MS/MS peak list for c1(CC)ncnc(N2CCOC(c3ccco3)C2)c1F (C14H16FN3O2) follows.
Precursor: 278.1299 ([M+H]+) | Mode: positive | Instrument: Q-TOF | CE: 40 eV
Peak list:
# tall (> 30 %)
126.060 / 141.081 / 168.094
# medium (5–30 %)
112.044 / 114.072 / 133.065 / 140.070 / 148.088 / 153.071 / 278.132
# short (≤ 5 %)
93.046 / 94.066 / 100.050 / 114.059 / 125.052 / 152.064
Ion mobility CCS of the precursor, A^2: 159.6
